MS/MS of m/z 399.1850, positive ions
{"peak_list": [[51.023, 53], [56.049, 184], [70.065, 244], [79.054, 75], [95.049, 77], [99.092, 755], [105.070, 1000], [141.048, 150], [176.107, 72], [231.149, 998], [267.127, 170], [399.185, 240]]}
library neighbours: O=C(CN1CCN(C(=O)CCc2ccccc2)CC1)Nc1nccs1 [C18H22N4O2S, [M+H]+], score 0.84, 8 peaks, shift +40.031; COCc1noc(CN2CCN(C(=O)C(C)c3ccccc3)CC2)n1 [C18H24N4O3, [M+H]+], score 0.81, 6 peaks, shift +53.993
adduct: [M+H]+
neutral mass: 398.1776
formula: C21H26N4O2S
precursor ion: C21H27N4O2S+
smiles: Cc1ccc(CC(=O)N2CCN(CC(=O)Nc3nc4c(s3)CCC4)CC2)cc1
instrument: Orbitrap ID-X, MSn scans merged into one pseudo-MS2
collision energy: stepped or merged NCE 15/20/30/40/60
